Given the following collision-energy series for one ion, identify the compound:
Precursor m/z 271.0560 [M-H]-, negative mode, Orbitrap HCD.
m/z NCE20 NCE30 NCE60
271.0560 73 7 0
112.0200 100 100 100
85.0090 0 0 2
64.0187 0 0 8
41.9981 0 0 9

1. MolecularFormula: C11H13FN2O3S
2. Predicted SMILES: O=C(NS(=O)(=O)c1ccc(F)cn1)C1CCCC1
